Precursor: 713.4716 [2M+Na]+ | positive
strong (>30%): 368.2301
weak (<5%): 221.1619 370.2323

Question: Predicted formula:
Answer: C20H31N3O2
Question: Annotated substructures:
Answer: tertiary amine, urea, benzene ring, piperidine, morpholine
Question: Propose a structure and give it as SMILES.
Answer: Cc1ccccc1CNC(=O)N1CCC(CCN2CCOCC2)CC1
Question: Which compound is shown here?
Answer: N-[(2-methylphenyl)methyl]-4-[2-(morpholin-4-yl)ethyl]piperidine-1-carboxamide
Question: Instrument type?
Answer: Bruker timsTOF Pro 2
Question: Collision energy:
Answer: 40 eV
Question: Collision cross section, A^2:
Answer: 278.7
